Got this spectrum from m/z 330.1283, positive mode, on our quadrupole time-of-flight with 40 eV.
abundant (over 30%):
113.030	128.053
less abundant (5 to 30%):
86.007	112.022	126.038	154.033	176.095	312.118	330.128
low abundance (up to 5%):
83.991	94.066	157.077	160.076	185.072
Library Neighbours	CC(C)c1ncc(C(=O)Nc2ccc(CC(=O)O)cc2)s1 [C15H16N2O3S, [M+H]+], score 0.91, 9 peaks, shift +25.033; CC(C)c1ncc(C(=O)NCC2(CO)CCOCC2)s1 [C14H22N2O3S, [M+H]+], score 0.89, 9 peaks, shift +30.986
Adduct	[M+H]+
Candidate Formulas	C15H24NO3PS (-1.3 ppm), C13H22ClF2NO4 (+1.5 ppm), C14H18ClF2N5 (-2.6 ppm), C17H19N3O2S (+3.7 ppm), C13H25ClFNO3S (-5.3 ppm); 52 CHNOPSFCl formulas within 10 ppm
Formula	C17H19N3O2S
Smiles	CC(C)c1ncc(C(=O)Nc2ccc3c(c2)CCCC(=O)N3)s1
